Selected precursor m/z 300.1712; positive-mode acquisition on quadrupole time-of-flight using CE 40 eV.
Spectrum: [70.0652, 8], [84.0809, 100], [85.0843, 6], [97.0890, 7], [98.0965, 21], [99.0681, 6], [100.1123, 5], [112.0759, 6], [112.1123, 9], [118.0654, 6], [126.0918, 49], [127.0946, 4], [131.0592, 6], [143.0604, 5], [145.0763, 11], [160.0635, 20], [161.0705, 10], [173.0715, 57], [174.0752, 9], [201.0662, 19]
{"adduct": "[M+H]+", "formula": "C17H21N3O2", "name": "1-(2-methylpiperidin-1-yl)-2-[4-(1H-pyrazol-1-yl)phenoxy]ethan-1-one", "smiles": "N1(C(=O)COc2ccc(-n3cccn3)cc2)CCCCC1C"}
